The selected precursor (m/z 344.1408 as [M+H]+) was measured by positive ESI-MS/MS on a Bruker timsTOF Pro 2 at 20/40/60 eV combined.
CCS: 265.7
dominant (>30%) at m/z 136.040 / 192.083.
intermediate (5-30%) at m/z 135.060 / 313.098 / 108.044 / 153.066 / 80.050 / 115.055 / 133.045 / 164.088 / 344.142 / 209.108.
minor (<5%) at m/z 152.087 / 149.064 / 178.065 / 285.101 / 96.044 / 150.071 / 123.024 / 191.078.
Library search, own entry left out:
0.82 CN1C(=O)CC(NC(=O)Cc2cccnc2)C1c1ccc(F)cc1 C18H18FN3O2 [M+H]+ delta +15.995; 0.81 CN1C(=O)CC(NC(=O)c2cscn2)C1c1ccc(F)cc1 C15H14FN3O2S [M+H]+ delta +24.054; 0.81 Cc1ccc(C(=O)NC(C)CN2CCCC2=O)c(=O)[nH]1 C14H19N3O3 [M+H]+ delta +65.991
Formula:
C18H18FN3O3
Annotate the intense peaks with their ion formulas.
192.083 C11H11FNO+, 136.040 C7H6NO2+, 135.060 C9H8F+
Structure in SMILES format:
c1cc(C(=O)NC2CC(=O)N(C)C2c2ccc(F)cc2)c(=O)[nH]c1C
